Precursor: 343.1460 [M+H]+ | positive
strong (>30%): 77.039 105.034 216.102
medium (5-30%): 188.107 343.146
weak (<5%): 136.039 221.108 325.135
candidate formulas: C16H20F2N2O4 (-1.1 ppm), C19H19FN2O3 (+2.2 ppm), C10H24FN6O2PS (-4.6 ppm), C15H25ClF2O4 (-6.5 ppm); 66 CHNOPSFCl formulas within 10 ppm
formula: C19H19FN2O3
fragments: 216.102 C13H14NO2+; 188.107 C12H14NO+; 105.034 C7H5O+; 77.039 C6H5+
diagnostic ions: 105.034 = benzoyl; 77.039 = phenyl
smiles: O=C(Nc1ccc(O)cc1F)C1CCCN(C(=O)c2ccccc2)C1
instrument: Bruker timsTOF Pro 2
collision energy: stepped 20/40/60 eV
ccs: 181.7
